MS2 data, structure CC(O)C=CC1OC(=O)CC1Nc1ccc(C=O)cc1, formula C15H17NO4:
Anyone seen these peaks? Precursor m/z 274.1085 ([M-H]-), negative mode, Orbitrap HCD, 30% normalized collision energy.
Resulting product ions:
small, up to 5% | 133.0661 [C9H9O-]
medium, 5 to 30% | 119.0378 [C7H5NO-]	160.0769 [C10H10NO-]	186.0923 [C12H12NO-]
large, over 30% | 120.0456 [C7H6NO-]	230.1180 [C14H16NO2-]
